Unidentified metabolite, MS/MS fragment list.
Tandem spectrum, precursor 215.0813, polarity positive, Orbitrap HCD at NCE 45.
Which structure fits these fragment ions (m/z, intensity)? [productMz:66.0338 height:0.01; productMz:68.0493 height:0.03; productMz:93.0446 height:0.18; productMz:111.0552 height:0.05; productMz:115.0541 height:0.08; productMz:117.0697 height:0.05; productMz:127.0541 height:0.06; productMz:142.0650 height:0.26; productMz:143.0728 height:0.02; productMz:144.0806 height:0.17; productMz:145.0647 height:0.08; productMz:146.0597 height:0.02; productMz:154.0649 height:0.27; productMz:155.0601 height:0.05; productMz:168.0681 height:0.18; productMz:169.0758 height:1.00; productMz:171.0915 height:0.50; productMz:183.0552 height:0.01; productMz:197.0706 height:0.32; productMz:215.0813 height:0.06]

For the [M+H]+ case the neutral comes to 215.0813 - 1.0073 = 214.0740 Da.
3 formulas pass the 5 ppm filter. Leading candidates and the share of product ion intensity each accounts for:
C12H10N2O2 -1.0 ppm, 100%
C9H14ClF3 +1.9 ppm, 0%
C7H11ClN6 +3.0 ppm, 7%
Evidence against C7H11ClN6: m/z 169.0758 is matched only by C11H9N2+ from C12H10N2O2.
Most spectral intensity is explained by C12H10N2O2; it sits at -1.0 ppm with RDBE 9.
Candidate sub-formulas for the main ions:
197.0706 C12H9N2O+, loss of water (H2O)
171.0915 C11H11N2+, loss of carbon dioxide (CO2)
169.0758 C11H9N2+, loss of formic acid (or H2O + CO) (CH2O2)
168.0681 C11H8N2+, loss of CH3O2
154.0649 C11H8N+, loss of CH3NO2
111.0552 C5H7N2O+, loss of C7H4O
93.0446 C5H5N2+, loss of C7H6O2
Observed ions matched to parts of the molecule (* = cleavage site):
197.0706 *C(=O)c1ccnc(-c2ccccc2)c1N
171.0915 *c1ccnc(-c2ccccc2)c1N
169.0758 *c1ccnc(-c2ccccc2)c1N
168.0681 *c1ccnc(-c2ccccc2)c1N
The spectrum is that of 3-amino-2-phenylpyridine-4-carboxylic acid, C12H10N2O2, SMILES Nc1c(C(=O)O)ccnc1-c1ccccc1.
